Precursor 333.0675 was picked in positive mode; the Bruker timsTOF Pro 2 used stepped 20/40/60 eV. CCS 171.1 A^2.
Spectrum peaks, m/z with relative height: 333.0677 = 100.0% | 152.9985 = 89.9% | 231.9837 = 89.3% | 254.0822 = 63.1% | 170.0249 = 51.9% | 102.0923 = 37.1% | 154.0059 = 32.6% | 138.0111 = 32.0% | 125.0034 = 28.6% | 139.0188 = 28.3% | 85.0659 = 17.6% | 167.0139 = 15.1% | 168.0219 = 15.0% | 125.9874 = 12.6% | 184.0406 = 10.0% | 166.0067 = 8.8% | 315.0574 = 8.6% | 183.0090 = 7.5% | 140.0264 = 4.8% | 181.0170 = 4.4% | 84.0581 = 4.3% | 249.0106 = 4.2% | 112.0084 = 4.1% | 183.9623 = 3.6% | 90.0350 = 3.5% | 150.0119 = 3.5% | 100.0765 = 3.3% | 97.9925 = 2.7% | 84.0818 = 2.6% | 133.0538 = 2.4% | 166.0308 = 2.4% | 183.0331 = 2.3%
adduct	[M+H]+
formula	C13H17ClN2O4S
smiles	N(c1ccc(Cl)cc1C(=O)NCC1CCCO1)S(C)(=O)=O
